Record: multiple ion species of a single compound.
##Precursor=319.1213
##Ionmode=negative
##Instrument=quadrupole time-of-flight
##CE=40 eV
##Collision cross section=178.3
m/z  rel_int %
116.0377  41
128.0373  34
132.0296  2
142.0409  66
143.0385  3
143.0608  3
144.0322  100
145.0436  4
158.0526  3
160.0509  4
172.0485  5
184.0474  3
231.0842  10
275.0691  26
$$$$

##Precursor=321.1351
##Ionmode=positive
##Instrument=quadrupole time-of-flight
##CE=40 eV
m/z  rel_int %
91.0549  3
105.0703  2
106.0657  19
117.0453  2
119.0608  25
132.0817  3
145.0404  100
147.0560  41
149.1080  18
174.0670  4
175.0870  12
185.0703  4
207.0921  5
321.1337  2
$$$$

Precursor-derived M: 320.1286 from 319.1213 as [M-H]-, 320.1278 from 321.1351 as [M+H]+.
Formula: C18H16N4O2
Fragments: from the [M-H]- precursor, 275.0691 C16H9N3O2-; 144.0322 C8H4N2O-; 142.0409 C8H4N3-; 128.0373 C8H4N2-; 116.0377 C7H4N2-
Smiles: O=C1NCCN(C(=O)c2c[nH]c3ncccc23)C1c1ccccc1
